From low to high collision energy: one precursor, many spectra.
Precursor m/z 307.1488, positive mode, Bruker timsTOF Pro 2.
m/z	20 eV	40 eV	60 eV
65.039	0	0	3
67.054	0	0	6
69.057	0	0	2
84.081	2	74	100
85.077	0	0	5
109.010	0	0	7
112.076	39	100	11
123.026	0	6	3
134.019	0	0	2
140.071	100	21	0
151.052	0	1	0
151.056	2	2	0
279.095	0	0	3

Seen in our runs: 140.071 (C7H10NO2+) tops the low-energy scan, 84.081 (C5H10N+) tops the high-energy scan.
1. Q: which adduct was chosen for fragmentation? [M+H]+
2. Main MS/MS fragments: 140.071 C7H10NO2+; 112.076 C6H10NO+; 84.081 C5H10N+
3. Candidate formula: C16H22N2O2S
4. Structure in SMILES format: CC(CNC(=O)CN1CCCCC1=O)Sc1ccccc1
